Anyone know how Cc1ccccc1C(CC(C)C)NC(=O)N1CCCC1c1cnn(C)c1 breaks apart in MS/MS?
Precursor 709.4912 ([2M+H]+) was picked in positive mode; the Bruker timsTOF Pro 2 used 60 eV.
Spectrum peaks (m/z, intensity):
(70.0657, 100), (105.0697, 19), (113.0697, 3), (135.0914, 2), (178.0957, 2)
CCS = 270.9
